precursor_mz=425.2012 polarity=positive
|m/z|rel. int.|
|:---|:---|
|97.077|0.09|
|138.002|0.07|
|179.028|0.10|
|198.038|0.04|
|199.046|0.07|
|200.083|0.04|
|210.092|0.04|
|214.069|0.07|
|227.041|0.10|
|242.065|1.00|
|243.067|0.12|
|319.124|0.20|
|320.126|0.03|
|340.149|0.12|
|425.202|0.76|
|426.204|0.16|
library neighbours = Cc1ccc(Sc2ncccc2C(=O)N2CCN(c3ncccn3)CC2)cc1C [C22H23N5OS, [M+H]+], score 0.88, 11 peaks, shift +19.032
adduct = [M+H]+
formula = C23H28N4O2S
smiles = Cc1ccc(Sc2ncccc2C(=O)N2CCN(CC(=O)NC3CC3)CC2)c(C)c1
instrument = Bruker timsTOF Pro 2
collision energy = 20/40/60 eV combined
ccs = 206.8
